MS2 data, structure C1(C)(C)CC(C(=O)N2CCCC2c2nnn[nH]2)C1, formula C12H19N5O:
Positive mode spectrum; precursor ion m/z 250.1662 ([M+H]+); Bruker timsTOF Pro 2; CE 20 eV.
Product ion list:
peak_mz | RA % | annotation
--- | --- | ---
250.1672 | 22 | C12H20N5O+
140.0938 | 100 | C5H10N5+
111.0810 | 10 | C7H11O+
83.0858 | 14 | C6H11+
Ion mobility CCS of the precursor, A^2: 159.2
